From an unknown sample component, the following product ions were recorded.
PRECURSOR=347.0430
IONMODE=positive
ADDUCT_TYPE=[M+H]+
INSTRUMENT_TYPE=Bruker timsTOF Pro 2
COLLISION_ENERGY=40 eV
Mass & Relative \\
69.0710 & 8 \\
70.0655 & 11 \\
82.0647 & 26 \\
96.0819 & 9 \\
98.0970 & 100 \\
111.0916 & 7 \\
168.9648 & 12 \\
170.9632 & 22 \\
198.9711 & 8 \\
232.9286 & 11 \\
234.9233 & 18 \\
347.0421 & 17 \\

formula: C13H19BrN2O2S
smiles: S(=O)(=O)(NCC1CCCNC1)c1ccc(C)cc1Br
